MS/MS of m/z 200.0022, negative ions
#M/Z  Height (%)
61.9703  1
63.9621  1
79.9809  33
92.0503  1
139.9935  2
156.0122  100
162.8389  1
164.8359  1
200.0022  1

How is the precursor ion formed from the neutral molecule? [M-H]-. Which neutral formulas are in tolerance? C7H7NO4S (-0.5 ppm), C5H9F2NOS2 (+0.6 ppm), C6H5FN3O2P (-4.3 ppm); 5 CHNOPSFCl formulas within 5 ppm. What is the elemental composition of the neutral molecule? C7H7NO4S. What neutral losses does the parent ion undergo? CO2 (carbon dioxide) to 156.0122. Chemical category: Benzenesulfonamides. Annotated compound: 4-Sulfamoylbenzoic acid. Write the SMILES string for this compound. O=C(O)c1ccc(S(N)(=O)=O)cc1. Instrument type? Orbitrap ID-X. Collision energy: NCE 30.
